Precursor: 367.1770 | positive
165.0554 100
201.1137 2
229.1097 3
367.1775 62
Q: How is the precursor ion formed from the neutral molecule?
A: [M+H]+
Q: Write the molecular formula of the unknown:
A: C20H22N4O3
Q: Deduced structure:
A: COc1ccc(C(=O)N2CCC(c3nnc4ccccn34)CC2)cc1OC
Q: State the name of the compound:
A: 1-(3,4-dimethoxybenzoyl)-4-{[1,2,4]triazolo[4,3-a]pyridin-3-yl}piperidine
Q: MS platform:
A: Bruker timsTOF Pro 2
Q: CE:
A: 20 eV
Q: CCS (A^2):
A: 189.6
